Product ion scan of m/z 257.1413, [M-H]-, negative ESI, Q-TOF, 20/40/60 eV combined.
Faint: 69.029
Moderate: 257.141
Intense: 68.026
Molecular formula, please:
C14H18N4O
Exercise: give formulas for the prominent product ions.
68.026 C2H2N3-
Write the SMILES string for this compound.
Cc1ccc(NC(=O)CC(C)n2cncn2)c(C)c1
